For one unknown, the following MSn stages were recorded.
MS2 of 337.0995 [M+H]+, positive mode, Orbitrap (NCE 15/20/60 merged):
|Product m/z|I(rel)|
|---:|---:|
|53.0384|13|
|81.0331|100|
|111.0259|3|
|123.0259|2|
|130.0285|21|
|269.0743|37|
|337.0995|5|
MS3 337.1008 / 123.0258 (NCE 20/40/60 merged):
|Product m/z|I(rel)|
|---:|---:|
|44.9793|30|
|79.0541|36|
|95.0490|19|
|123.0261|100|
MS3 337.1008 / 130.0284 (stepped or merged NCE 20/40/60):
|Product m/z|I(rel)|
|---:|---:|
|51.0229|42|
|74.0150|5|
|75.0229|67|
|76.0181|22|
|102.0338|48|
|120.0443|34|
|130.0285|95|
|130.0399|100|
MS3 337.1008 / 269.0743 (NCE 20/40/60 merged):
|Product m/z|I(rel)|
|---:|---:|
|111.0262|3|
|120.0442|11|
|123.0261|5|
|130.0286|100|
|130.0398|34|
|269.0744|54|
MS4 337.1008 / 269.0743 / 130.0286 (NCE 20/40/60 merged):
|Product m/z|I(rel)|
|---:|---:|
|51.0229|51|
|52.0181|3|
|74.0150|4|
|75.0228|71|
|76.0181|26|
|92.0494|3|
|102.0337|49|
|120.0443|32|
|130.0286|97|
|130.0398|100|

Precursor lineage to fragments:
C19H17N2O2S+, minus C12H10N2O2 gives C7H7S+
C19H17N2O2S+, minus C11H13NOS gives C8H4NO+
C19H17N2O2S+, minus C4H4O gives C15H13N2OS+, minus C7H9NS gives C8H4NO+
Elemental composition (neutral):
C19H16N2O2S
Structure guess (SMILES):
o1cccc1CN(CCc1cccs1)C(=O)c1cccc(C#N)c1
